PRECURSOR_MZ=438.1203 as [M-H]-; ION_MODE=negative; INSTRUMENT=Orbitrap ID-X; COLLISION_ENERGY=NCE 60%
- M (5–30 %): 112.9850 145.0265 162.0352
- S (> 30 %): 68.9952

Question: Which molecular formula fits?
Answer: C21H21ClF3N3O2
Question: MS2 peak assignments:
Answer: 145.0265 C7H4F3-; 68.9952 CF3-
Question: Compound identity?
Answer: CCR2 antagonist 4
Question: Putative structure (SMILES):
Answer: O=C(CNC(=O)c1cccc(C(F)(F)F)c1)NC1CCN(Cc2ccc(Cl)cc2)C1
